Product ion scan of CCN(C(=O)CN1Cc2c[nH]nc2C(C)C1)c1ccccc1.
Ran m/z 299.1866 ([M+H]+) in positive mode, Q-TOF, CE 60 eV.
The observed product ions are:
TALL (30-100%) | 94.066 [C6H8N+] 107.061 [C6H7N2+] 121.077 [C7H9N2+] 150.104 [C8H12N3+]
MEDIUM (5-30%) | 77.039 [C6H5+] 80.050 [C5H6N+] 95.061 [C5H7N2+] 104.050 [C7H6N+] 106.053 [C6H6N2+] 106.066 [C7H8N+] 134.097 [C9H12N+]
CCS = 175.1
